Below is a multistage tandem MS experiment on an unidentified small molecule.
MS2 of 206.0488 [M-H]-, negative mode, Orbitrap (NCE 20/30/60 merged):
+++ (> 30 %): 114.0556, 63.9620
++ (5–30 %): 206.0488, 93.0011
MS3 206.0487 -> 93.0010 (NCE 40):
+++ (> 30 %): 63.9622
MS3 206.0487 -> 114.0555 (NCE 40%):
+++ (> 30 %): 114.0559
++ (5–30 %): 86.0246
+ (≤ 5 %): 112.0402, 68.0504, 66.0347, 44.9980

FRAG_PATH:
C7H12NO4S- -(C5H7NO2)-> C2H5O2S-
C7H12NO4S- -(C2H4O2S)-> C5H8NO2-
formula: C7H13NO4S
name: N-(ethylsulfonyl)-DL-proline
smiles: CCS(=O)(=O)N1CCCC1C(=O)O
